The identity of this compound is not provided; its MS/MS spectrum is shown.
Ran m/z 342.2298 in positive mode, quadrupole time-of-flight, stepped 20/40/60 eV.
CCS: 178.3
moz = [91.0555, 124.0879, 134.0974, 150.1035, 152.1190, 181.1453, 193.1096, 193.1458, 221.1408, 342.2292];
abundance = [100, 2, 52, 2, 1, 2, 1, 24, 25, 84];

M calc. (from [M+H]+): 342.2298 - 1.0073 = 341.2225 Da
The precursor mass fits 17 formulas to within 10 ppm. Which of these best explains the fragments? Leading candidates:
C16H28FN5O2 -0.5 ppm, 100%
C17H32N3O2P -2.0 ppm, 100%
C18H32ClN3O -2.5 ppm, 100%
C19H27N5O +2.8 ppm, 100%
C18H31NO5 +6.7 ppm, 100%
NOTE: C19H27N5O and C18H31NO5 tie on coverage -> reporting C19H27N5O (+2.8 ppm, RDBE 9)
Breaking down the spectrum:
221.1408 C11H17N4O+, loss of C8H11N
193.1458 C10H17N4+, loss of C9H11NO
134.0974 C9H12N+, loss of C10H16N4O
91.0555 C7H7+, loss of C12H21N5O; benzyl/tropylium
Fragment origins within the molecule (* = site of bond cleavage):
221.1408 *CC(=O)N1CCCC(c2nncn2CC)C1
134.0974 *CN(C)Cc1ccccc1
91.0555 *Cc1ccccc1
Candidate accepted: CCn1cnnc1C1CCCN(C(=O)CN(C)Cc2ccccc2)C1, C19H27N5O.
